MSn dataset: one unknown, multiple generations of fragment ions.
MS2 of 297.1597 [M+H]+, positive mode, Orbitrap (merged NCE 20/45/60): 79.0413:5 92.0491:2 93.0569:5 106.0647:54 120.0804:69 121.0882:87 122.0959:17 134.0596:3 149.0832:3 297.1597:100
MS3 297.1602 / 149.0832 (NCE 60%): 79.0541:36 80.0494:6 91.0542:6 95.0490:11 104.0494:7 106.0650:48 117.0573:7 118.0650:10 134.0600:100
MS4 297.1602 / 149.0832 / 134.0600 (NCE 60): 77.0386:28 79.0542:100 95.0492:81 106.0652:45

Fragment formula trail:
C18H21N2O2+, minus C9H10NO gives C9H11NO+, minus CH3 gives C8H8NO+
FORMULA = C18H20N2O2
SMILES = COc1ccc2c(c1)CCN2C(=O)C(C)(C)c1cccnc1
NAME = 1-(5-methoxy-2,3-dihydro-1H-indol-1-yl)-2-methyl-2-(pyridin-3-yl)propan-1-one
